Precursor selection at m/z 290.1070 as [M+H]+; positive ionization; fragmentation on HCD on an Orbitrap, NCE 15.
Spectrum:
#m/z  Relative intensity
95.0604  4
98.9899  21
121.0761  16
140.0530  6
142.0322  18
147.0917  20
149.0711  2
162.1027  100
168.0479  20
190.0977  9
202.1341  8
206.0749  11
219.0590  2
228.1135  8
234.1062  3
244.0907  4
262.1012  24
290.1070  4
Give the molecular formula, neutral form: C13H15N5OS
Fragmentation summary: 190.0977 C10H12N3O+; 162.1027 C9H12N3+; 147.0917 C9H11N2+; 121.0761 C7H9N2+; 95.0604 C5H7N2+
Annotation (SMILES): Cc1nnsc1C(=O)N1CCN(c2ccccn2)CC1
